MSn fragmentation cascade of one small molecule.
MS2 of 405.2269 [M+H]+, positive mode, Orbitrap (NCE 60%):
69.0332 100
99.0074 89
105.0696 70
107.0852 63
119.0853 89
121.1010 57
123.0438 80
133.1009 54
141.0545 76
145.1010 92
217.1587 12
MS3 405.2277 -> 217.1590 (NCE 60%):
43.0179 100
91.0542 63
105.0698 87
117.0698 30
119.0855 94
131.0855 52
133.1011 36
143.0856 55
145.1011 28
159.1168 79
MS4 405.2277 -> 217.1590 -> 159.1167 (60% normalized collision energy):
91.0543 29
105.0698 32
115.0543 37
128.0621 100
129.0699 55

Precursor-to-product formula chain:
C23H33O6+ -(C8H12O5)-> C15H21O+ -(C3H6O)-> C12H15+
formula: C23H32O6
smiles: C12(C)C(=O)CC(OC(C)=O)C(C)(C)C1CCC1(C)OC3=C(CC12)C(=O)CC(C)O3
